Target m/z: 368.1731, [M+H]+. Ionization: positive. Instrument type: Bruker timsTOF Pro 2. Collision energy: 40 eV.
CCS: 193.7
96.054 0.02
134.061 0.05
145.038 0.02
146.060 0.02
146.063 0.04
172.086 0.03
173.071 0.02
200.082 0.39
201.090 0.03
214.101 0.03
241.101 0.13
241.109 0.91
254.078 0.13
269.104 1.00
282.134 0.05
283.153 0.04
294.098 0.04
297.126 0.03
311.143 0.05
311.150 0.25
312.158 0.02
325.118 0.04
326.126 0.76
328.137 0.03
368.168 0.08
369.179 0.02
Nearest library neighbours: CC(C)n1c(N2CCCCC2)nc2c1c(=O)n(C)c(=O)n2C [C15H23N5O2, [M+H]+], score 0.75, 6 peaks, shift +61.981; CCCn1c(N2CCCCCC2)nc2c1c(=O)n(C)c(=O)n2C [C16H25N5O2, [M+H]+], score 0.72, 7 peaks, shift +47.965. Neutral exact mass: 367.1644. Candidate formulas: C16H22FN5O4 (+0.7 ppm), C19H21N5O3 (+3.8 ppm), C13H26ClN5O5 (+9.7 ppm); 55 CHNOPSFCl formulas within 10 ppm. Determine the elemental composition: C19H21N5O3. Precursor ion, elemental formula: C19H22N5O3+. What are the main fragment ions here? 326.126 C16H16N5O3+, 325.118 C16H15N5O3+, 294.098 C15H12N5O2+, 282.134 C15H16N5O+. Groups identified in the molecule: benzene ring; imidazole; pyrimidine. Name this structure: 1,3,7-trimethyl-8-[3-(propan-2-yloxy)phenyl]-1H,2H,3H,4H,8H-imidazo[1,2-g]purine-2,4-dione. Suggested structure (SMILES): Cc1cn2c3c(=O)n(C)c(=O)n(C)c3nc2n1-c1cccc(OC(C)C)c1.
